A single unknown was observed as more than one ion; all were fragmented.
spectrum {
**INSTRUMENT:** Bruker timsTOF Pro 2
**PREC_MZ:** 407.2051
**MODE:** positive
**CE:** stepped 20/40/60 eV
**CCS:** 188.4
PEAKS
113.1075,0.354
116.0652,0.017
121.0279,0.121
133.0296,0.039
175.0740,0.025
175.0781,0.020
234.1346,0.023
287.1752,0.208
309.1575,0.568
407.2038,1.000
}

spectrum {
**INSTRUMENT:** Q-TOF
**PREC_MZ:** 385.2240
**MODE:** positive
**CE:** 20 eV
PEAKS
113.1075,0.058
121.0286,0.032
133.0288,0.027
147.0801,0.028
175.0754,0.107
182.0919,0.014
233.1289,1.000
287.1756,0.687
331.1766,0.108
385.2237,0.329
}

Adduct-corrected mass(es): 384.2159 from 407.2051 as [M+Na]+, 384.2167 from 385.2240 as [M+H]+.
Suggest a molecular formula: C21H28N4O3
Major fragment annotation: from the [M+Na]+ precursor, 309.1575 C17H22N2NaO2+, 287.1752 C17H23N2O2+, 133.0296 C8H5O2+, 121.0279 C7H5O2+, 113.1075 C6H13N2+
Candidate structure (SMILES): C1CC1COc1ccccc1C(=O)N1CCN(C(C)c2nc(CC)no2)CC1
Which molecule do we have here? 1-[2-(cyclopropylmethoxy)benzoyl]-4-[1-(3-ethyl-1,2,4-oxadiazol-5-yl)ethyl]piperazine
